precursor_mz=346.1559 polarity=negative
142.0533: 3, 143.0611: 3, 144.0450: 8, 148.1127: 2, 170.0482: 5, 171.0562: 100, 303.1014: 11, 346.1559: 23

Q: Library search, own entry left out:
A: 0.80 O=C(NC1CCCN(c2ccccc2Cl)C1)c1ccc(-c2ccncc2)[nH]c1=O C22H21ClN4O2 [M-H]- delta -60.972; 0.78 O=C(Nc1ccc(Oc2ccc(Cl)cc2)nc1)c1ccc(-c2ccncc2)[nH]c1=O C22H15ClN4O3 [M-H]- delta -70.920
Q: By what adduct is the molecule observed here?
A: [M-H]-
Q: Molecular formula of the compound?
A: C21H21N3O2
Q: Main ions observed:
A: 303.1014 C18H13N3O2-; 171.0562 C10H7N2O-; 170.0482 C10H6N2O-; 144.0450 C9H6NO-; 143.0611 C9H7N2-; 142.0533 C9H6N2-
Q: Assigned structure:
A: CCCCc1ccc(NC(=O)c2ccc(-c3ccccn3)[nH]c2=O)cc1
Q: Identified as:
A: N-(4-butylphenyl)-6-oxo-1,6-dihydro-[2,2'-bipyridine]-5-carboxamide
Q: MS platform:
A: Bruker timsTOF Pro 2
Q: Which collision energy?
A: 40 eV
Q: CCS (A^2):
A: 196.1
